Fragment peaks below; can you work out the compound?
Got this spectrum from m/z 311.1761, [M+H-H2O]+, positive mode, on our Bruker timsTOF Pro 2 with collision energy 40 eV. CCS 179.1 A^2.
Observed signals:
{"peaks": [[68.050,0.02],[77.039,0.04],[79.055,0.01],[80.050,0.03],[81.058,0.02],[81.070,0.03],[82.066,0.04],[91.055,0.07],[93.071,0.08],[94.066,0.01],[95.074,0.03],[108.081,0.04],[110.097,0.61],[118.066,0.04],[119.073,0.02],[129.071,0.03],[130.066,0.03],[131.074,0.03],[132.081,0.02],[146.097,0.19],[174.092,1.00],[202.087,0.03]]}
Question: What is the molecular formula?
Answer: C19H24N2O3
Question: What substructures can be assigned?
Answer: amide; lactam; alcohol; benzene ring; pyrrolidine
Question: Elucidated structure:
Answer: O=C(Cc1cccc(N2CCCC2=O)c1)N1CCC(O)(C2CC2)C1
Question: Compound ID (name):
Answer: 1-{3-[2-(3-cyclopropyl-3-hydroxypyrrolidin-1-yl)-2-oxoethyl]phenyl}pyrrolidin-2-one
